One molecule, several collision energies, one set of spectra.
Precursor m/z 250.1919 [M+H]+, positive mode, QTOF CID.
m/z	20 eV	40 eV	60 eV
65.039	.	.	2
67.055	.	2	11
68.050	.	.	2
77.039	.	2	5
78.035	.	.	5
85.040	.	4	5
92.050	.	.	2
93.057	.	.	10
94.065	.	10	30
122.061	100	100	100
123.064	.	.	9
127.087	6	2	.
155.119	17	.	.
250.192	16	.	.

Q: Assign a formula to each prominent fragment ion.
155.119 C8H15N2O+, 122.061 C7H8NO+, 94.065 C6H8N+, 67.055 C5H7+
Chemical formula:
C14H23N3O
Output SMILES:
Cc1ccc(C(=O)N(CCC)C2CCNC2)n1C
